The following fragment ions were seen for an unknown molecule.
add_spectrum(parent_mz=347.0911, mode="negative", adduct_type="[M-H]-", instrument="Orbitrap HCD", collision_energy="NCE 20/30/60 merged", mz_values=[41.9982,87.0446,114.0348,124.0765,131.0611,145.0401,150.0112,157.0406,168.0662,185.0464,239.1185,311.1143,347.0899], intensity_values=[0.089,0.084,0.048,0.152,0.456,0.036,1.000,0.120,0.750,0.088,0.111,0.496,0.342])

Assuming [M-H]-, subtracting the adduct gives 347.0911 + 1.0073 = 348.0984 Da for the neutral.
There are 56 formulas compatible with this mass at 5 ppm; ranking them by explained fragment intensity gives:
C16H17ClN4O3 -1.6 ppm, 100%
C14H19ClF2N4S -0.9 ppm, 87%
C15H17N4O4P -1.0 ppm, 86%
C14H13FN6O4 +0.4 ppm, 82%
C9H17ClN10OS -3.5 ppm, 70%
m/z 124.0765 is explained by C16H17ClN4O3 as C7H10NO-; no subformula of C14H19ClF2N4S matches it.
Best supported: C16H17ClN4O3, mass error -1.6 ppm, RDBE 10.
The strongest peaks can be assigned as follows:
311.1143 C16H15N4O3-, loss of hydrogen chloride (ClH)
168.0662 C8H10NO3-, loss of C8H6ClN3
157.0406 C9H5N2O-, loss of C7H11ClN2O2
124.0765 C7H10NO-, loss of C9H6ClN3O2
41.9982 CNO-, loss of C15H16ClN3O2; cyanate
Fragment-to-structure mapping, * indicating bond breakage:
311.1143 *c1ccccc1-n1nncc1C(=O)NC1CCC(C(=O)O)CC1
168.0662 *C(=O)NC1CCC(C(=O)O)CC1
Structure: O=C(NC1CCC(C(=O)O)CC1)c1cnnn1-c1ccccc1Cl (C16H17ClN4O3).
